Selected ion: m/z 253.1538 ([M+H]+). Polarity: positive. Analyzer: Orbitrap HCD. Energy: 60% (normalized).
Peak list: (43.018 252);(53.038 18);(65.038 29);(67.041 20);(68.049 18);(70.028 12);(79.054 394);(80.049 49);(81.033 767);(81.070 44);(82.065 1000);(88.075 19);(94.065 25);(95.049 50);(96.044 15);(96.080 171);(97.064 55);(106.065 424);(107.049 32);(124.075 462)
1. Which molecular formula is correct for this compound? C13H20N2O3
2. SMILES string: CC(=O)NCC(c1ccc(C)o1)N1CCOCC1
3. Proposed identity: N-[2-(5-methylfuran-2-yl)-2-(morpholin-4-yl)ethyl]acetamide
